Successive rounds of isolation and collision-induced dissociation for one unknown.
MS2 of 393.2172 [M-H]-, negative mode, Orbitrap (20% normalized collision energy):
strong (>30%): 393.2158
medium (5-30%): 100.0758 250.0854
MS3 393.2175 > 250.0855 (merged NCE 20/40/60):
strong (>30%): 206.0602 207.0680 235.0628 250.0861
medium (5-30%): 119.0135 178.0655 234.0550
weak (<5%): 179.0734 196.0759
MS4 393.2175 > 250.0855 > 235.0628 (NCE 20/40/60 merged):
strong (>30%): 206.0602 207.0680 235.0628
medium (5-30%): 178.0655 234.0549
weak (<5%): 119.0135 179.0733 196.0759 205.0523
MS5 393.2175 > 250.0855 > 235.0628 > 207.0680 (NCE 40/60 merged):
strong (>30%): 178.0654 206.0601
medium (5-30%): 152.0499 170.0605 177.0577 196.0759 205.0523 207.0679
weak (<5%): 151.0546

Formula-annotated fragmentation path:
C24H29N2O3- -(C8H17NO)-> C16H12NO2- -(CH3)-> C15H9NO2- -(CO)-> C14H9NO-
1. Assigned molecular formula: C24H30N2O3
2. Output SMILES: CCOc1ccc(C(CNC(=O)CC(C)C)c2c[nH]c3ccccc23)cc1OC
